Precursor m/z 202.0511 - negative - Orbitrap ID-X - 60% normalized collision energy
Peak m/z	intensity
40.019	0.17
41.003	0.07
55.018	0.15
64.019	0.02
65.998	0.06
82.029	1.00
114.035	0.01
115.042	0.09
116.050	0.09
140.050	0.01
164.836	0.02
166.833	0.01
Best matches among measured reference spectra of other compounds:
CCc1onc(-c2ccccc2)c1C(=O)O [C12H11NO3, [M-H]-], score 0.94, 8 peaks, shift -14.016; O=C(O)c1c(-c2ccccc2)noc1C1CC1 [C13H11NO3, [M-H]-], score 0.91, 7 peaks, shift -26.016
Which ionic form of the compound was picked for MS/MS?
[M-H]-
Formula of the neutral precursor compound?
C11H9NO3
Assigned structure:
Cc1onc(-c2ccccc2)c1C(=O)O
